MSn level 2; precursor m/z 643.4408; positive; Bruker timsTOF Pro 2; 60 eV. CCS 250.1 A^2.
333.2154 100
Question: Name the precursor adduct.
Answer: [2M+Na]+
Question: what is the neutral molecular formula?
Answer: C17H30N2O3
Question: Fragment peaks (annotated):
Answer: 333.2154 C17H30N2NaO3+
